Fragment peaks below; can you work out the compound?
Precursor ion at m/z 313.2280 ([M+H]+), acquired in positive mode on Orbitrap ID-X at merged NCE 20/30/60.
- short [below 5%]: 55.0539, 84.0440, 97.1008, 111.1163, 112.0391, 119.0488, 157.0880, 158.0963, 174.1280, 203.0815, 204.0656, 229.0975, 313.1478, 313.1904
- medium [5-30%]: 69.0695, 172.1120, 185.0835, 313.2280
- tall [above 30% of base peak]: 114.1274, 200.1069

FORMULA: C20H28N2O
SMILES: CCc1ccc2[nH]c(C)c(CN3CCCCC3CC)c(=O)c2c1
NAME: 6-ethyl-3-[(2-ethyl-1-piperidinyl)methyl]-2-methyl-4-quinolinol
